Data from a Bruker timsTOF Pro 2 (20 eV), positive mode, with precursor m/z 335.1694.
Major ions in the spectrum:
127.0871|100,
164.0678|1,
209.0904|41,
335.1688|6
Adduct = [M+H]+
Formula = C14H21F3N4O2
Fragments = 209.0904 C8H12F3N2O+; 127.0871 C6H11N2O+
Groups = tertiary amine; urea; pyrrolidine; trifluoromethyl
Smiles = Cc1cc(CN(C)C(=O)NCC2CCN(CC(F)(F)F)C2)no1
